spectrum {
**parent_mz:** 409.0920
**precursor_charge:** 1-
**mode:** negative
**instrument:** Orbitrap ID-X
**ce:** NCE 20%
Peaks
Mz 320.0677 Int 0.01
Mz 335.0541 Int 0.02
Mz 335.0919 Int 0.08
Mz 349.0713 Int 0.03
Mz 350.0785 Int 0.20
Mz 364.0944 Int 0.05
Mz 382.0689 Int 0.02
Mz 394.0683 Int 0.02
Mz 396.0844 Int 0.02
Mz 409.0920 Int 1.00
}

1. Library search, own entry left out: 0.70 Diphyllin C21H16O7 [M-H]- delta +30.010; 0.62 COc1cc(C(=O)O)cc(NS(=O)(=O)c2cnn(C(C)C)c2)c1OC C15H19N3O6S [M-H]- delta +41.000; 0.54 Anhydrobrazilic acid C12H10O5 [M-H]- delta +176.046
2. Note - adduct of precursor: [M-H]-
3. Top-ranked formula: C22H18O8
4. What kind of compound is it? Arylnaphthalene lignans
5. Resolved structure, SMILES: COc1cc(-c2c3c(c(O)c4cc5c(cc24)OCO5)COC3=O)cc(OC)c1OC
6. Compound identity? Dehydropodophyllotoxin
